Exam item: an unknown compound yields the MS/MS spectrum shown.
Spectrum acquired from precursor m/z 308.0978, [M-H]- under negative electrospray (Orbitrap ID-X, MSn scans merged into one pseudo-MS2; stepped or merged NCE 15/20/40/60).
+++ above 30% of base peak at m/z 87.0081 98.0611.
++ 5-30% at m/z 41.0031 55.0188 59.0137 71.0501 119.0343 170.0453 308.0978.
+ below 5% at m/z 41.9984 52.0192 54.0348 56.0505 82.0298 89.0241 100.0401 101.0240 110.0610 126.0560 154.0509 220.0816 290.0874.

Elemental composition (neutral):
C11H19NO9
Enter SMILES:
CC(=O)NC1C(O)CC(O)(C(=O)O)OC1C(O)C(O)CO
Which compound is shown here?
N-acetylneuraminic acid
